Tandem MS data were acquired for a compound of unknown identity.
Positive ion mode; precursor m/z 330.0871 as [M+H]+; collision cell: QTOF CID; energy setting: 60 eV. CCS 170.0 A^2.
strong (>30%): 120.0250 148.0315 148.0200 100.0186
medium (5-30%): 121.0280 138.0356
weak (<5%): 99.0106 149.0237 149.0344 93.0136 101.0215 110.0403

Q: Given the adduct [M+H]+, what is the neutral mass? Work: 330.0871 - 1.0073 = 329.0798 Da.
74 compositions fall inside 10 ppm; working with C14H11F4N3O2 (+3.3 ppm; RDBE 9).
Top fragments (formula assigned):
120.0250 C4H4F2NO+, loss of C10H8F2N2O
100.0186 C7H2N+, loss of C7H10F4N2O2
99.0106 C7HN+, loss of C7H11F4N2O2
93.0136 C6H2F+, loss of C8H10F3N3O2
Cleavage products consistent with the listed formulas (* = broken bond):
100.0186 *c1ccc(*)c(C#N)c1
99.0106 *c1ccc(*)c(C#N)c1
93.0136 *c1ccc(F)c(*)c1
ID: N#Cc1cc(C(=O)N2CC(C(N)=O)C(C(F)(F)F)C2)ccc1F  FORMULA: C14H11F4N3O2
